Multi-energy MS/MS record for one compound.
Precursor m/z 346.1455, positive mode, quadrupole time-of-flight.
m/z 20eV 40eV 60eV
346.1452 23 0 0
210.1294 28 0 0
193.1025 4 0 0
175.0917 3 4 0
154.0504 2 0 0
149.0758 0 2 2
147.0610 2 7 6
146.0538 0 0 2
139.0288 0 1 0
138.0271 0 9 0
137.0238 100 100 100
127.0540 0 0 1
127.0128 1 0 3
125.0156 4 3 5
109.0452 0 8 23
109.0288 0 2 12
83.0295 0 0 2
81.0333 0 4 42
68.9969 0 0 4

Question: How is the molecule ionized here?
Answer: [M+H]+
Question: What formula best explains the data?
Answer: C19H20FNO4
Question: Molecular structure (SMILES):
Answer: O=C(NCC1(c2ccc(F)cc2)CCOCC1)c1ccc(O)cc1O
